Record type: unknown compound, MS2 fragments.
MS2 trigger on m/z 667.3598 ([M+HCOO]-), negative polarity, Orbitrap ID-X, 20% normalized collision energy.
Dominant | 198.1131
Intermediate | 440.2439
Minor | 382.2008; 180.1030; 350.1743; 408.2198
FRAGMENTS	440.2439 C26H34NO5-; 408.2198 C25H30NO4-; 198.1131 C10H16NO3-; 180.1030 C10H14NO2-
FORMULA	C36H50N2O7
RDBE	13
CLASS	Phenylpropanoids and polyketides > Macrolactams
GROUPS	ester, amide, lactam, phenol, alcohol, methoxy, benzene ring
SMILES	COC1C=CC=CC=CCC(OC(=O)C(C)NC(=O)C2CCCCC2)C(C)C(O)C(C)=CCCc2cc(O)cc(c2)NC(=O)C1
NAME	Trienomycin A
